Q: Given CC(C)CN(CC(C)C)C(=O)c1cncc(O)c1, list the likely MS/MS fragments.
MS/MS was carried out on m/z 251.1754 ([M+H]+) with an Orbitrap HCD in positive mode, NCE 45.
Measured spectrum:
BEGIN PEAKS
57.0696 ... 8
68.0491 ... 3
72.0804 ... 16
86.0960 ... 2
95.0362 ... 4
96.0440 ... 18
124.0389 ... 100
128.1431 ... 21
139.0500 ... 3
195.1127 ... 6
251.1757 ... 4
END PEAKS
